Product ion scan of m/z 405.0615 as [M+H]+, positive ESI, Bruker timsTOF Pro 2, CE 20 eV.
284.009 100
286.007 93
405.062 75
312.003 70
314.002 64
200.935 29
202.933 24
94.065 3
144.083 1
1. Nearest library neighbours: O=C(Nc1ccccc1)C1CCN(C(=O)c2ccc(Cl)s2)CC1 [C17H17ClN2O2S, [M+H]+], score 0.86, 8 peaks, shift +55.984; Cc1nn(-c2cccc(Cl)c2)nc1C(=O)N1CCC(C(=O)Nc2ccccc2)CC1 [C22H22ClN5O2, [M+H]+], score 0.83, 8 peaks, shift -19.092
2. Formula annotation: C19H18BrFN2O2
3. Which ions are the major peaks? 312.003 C13H12BrFNO2+; 284.009 C12H12BrFNO+; 200.935 C7H3BrFO+; 94.065 C6H8N+
4. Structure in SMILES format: O=C(Nc1ccccc1)C1CCN(C(=O)c2cc(F)ccc2Br)CC1
5. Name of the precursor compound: 1-(2-bromo-5-fluorobenzoyl)-N-phenylpiperidine-4-carboxamide
